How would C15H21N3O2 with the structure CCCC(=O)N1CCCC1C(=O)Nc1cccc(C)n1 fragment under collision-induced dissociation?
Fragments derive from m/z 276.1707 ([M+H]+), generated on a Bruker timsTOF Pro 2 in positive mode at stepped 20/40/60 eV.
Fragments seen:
70.0659 (54), 92.0500 (6), 109.0766 (19), 140.1079 (100), 161.1083 (4), 168.1026 (53), 206.1294 (7), 258.1607 (20), 276.1709 (54)
